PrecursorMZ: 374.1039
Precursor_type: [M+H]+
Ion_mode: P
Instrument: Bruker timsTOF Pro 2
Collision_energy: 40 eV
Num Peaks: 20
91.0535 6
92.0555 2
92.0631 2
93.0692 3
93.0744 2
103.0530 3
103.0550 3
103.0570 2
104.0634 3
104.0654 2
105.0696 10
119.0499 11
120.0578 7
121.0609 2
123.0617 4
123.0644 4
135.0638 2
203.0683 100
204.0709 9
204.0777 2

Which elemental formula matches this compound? C17H18F3NO3S. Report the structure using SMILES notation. Cc1ccc(S(=O)(=O)NCc2ccc(COCC(F)(F)F)cc2)cc1.
